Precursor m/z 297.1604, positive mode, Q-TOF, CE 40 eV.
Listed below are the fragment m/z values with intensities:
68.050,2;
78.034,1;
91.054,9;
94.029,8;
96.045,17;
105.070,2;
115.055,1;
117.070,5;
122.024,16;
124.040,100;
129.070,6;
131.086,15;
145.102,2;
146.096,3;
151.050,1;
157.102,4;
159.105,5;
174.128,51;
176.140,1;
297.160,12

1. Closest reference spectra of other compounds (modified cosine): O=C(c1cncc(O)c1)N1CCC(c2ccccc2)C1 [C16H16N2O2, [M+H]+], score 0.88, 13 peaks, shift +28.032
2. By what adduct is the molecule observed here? [M+H]+
3. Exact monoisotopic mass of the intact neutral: 296.1525
4. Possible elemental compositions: C18H20N2O2 (+2.2 ppm), C17H25ClO2 (-4.0 ppm), C10H24N4O4S (+4.4 ppm), C13H26FO4P (-7.3 ppm); 23 CHNOPSFCl formulas within 10 ppm
5. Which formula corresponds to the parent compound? C18H20N2O2
6. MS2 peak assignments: 174.128 C12H16N+; 124.040 C6H6NO2+; 96.045 C5H6NO+
7. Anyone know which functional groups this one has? amide, benzene ring, pyridine, piperidine
8. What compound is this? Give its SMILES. CC1(c2ccccc2)CCCN(C(=O)c2cncc(O)c2)C1
9. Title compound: 5-(3-methyl-3-phenylpiperidine-1-carbonyl)pyridin-3-ol
